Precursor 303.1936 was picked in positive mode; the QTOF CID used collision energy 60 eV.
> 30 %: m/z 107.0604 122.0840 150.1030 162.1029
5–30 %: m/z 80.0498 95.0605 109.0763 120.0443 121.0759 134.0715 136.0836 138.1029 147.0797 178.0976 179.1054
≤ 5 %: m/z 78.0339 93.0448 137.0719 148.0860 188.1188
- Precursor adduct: [M+H]+
- Best-fit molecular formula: C15H22N6O
- Which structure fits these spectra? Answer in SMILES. CCc1cc(N2CC(OC)CC2c2nc(C)n[nH]2)nc(C)n1
